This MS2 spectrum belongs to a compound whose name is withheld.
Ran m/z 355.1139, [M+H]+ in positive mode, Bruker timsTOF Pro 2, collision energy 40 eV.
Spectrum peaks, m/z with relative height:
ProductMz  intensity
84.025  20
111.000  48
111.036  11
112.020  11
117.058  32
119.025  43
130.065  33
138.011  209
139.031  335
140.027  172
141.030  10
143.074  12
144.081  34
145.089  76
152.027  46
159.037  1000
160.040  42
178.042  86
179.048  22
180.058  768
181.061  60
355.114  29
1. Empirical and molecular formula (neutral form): C16H17ClF2N4O
2. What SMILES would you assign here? C(F)(F)Cn1nccc1C(=O)NC1CCN(c2ccc(Cl)cc2)C1
